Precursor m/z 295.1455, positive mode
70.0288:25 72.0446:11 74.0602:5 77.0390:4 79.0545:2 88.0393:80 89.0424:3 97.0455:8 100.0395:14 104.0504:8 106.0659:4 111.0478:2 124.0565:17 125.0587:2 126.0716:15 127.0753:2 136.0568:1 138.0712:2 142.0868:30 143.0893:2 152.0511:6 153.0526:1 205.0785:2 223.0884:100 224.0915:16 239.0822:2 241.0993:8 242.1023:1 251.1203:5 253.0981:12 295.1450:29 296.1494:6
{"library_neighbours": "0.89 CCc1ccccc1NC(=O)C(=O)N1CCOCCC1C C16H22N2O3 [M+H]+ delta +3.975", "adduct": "[M+H]+", "neutral_mass": "294.1380", "formula": "C15H19FN2O3", "fragments": "223.0884 C11H12FN2O2+, 142.0868 C7H12NO2+, 88.0393 C3H6NO2+", "smiles": "C1CN(C(=O)C(=O)Nc2cccc(C)c2F)C(C)CCO1", "instrument": "Bruker timsTOF Pro 2", "collision_energy": "stepped 20/40/60 eV", "ccs": "165.4"}
